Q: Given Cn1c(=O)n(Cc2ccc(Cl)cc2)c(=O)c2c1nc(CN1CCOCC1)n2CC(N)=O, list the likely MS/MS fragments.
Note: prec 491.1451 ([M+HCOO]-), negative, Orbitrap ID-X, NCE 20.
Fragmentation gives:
41.998|39 <CNO->; 44.998|62; 256.103|23; 445.139|100 <C20H22ClN6O4->.
